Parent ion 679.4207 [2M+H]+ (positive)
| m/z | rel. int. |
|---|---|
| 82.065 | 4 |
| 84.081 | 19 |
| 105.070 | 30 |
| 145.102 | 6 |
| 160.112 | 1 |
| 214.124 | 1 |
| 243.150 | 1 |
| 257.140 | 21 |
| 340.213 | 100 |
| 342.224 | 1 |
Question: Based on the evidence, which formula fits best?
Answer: C19H25N5O
Question: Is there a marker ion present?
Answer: 84.081 = tetrahydropyridinium (piperidine type)
Question: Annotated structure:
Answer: Cc1cccc(CN(C(=O)c2cn(C3CCNCC3)nn2)C2CC2)c1
Question: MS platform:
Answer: Bruker timsTOF Pro 2
Question: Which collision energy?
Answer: stepped 20/40/60 eV
Question: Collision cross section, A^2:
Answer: 270.9
